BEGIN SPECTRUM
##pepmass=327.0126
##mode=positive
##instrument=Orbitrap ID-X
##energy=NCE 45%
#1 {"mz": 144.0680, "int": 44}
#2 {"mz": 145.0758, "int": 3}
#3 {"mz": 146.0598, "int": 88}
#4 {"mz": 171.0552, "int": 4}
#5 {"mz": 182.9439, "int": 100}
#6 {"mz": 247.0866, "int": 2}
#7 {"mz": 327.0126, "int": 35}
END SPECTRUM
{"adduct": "[M+H]+", "neutral_mass": "326.0055", "precursor_ion": "C16H12BrN2O+", "fragments": "182.9439 C7H4BrO+; 171.0552 C10H7N2O+; 145.0758 C9H9N2+; 144.0680 C9H8N2+", "formula": "C16H11BrN2O", "rdbe": "12", "groups": "amide, benzene ring, pyridine, aryl bromide", "smiles": "O=C(Nc1cccc2ncccc12)c1ccccc1Br", "name": "2-bromo-N-quinolin-5-ylbenzamide"}
